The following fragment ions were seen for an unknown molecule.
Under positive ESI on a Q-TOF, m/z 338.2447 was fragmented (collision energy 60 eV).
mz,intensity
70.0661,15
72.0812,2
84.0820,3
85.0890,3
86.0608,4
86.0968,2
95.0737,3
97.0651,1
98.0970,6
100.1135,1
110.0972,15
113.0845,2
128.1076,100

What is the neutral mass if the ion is [M+H]+? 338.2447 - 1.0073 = 337.2374 Da.
formula_candidates=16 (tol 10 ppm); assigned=C18H31N3O3; error=+2.6 ppm; rdbe=5
Sub-formulas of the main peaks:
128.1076 C7H14NO+, loss of C11H18N2O2
110.0972 C7H12N+, loss of C11H20N2O3
98.0970 C6H12N+, loss of C12H20N2O3
86.0608 C4H8NO+, loss of C14H24N2O2
70.0661 C4H8N+, loss of C14H24N2O3; pyrrolinium (proline/pyrrolidine immonium)
Everything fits 2-(2,5-dimethylmorpholin-4-yl)-1-[4-(pyrrolidine-1-carbonyl)piperidin-1-yl]ethan-1-one, C18H31N3O3, SMILES CC1CN(CC(=O)N2CCC(C(=O)N3CCCC3)CC2)C(C)CO1.
